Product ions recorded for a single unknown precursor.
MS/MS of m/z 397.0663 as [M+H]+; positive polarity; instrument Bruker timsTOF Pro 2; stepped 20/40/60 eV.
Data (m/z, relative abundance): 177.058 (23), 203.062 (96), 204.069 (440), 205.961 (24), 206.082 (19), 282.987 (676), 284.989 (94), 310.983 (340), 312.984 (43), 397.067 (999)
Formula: C19H17BrN4O
Name: (3R)-1-[8-bromo-2-(pyridin-3-yl)quinoline-4-carbonyl]pyrrolidin-3-amine
Smiles: c1ncccc1-c1cc(C(=O)N2CCC(N)C2)c2cccc(Br)c2n1
